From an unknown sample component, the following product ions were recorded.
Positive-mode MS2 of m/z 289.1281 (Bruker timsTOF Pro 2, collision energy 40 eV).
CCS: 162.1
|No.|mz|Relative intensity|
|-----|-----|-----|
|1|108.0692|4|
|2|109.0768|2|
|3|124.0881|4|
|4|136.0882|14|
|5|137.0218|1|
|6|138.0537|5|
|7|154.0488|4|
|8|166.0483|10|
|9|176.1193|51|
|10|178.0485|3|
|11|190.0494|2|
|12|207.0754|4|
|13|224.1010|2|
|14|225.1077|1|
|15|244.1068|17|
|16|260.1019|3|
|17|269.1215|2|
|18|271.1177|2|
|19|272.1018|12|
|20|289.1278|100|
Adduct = [M+H]+
Fragments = 272.1018 C12H13F3N3O+; 244.1068 C11H13F3N3+; 166.0483 C6H7F3NO+; 154.0488 C5H7F3NO+; 138.0537 C5H7F3N+
Formula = C12H15F3N4O
Groups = amide; aniline nitrogen; pyrrolidine; pyrimidine; trifluoromethyl
Smiles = Cc1cc(N2CC(C(N)=O)C(C(F)(F)F)C2)nc(C)n1
Name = (3S,4S)-1-(2,6-dimethylpyrimidin-4-yl)-4-(trifluoromethyl)pyrrolidine-3-carboxamide
